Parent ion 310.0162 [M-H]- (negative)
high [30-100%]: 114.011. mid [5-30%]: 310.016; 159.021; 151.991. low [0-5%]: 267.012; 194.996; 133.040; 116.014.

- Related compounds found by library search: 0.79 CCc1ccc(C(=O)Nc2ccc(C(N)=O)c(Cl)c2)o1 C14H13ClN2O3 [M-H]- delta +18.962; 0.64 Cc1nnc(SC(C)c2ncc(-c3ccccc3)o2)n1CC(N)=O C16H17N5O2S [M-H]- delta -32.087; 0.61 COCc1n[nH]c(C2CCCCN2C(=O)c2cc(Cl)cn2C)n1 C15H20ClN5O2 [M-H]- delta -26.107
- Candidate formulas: C8H14Cl2F3N3S (-0.9 ppm), C10H12Cl2FN3O3 (-1.6 ppm), C13H11Cl2N3O2 (+2.1 ppm), C8H13N3O6S2 (-3.5 ppm); 76 CHNOPSFCl formulas within 10 ppm
- Proposed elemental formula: C13H11Cl2N3O2
- Identify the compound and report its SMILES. Cn1cc(Cl)cc1C(=O)Nc1ccc(C(N)=O)c(Cl)c1
- What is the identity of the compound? N-(4-carbamoyl-3-chlorophenyl)-4-chloro-1-methyl-1H-pyrrole-2-carboxamide
- Instrument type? Bruker timsTOF Pro 2
- Collision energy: 40 eV
